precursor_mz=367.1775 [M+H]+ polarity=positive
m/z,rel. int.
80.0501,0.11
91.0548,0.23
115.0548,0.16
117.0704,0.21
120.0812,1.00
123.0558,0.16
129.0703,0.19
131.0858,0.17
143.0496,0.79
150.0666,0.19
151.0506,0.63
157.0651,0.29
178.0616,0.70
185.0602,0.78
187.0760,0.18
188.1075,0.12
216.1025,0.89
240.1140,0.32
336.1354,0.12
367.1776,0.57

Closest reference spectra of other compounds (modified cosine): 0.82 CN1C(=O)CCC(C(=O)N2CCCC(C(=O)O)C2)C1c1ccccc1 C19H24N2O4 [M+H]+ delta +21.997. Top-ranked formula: C20H22N4O3. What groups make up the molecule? amide, lactam, benzene ring, pyrimidine. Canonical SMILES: CN1C(=O)CCC(C(=O)N2CCc3nc[nH]c(=O)c3C2)C1c1ccccc1. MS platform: Bruker timsTOF Pro 2. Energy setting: stepped 20/40/60 eV. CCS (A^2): 190.0.
